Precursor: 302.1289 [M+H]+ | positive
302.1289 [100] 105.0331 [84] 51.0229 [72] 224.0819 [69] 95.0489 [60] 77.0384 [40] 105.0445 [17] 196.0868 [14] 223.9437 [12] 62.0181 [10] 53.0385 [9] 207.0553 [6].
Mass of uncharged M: 301.1215. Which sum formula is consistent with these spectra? C19H15N3O. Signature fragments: 105.0331 = benzoyl; 77.0384 = phenyl. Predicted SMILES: Cc1c(C#N)c(N)c(C(=O)c2ccccc2)n1-c1ccccc1. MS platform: Orbitrap ID-X, MSn scans merged into one pseudo-MS2. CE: NCE 20/40/45/60 merged.
